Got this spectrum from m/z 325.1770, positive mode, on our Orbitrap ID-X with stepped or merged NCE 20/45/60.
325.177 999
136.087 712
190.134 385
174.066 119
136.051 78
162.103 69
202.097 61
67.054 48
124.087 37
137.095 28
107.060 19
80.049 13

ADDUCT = [M+H]+
FORMULA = C17H20N6O
PRECURSOR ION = C17H21N6O+
RDBE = 11
SMILES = N1(c2cc(CC)ncn2)CCC(n2c(=O)[nH]c3cccnc32)CC1
